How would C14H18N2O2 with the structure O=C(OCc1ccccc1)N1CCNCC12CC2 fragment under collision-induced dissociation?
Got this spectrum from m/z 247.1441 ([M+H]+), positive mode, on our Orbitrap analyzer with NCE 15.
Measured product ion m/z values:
91.0540 999
203.1542 220
156.0891 148
247.1440 136
174.1151 104
155.0814 36
111.0915 33
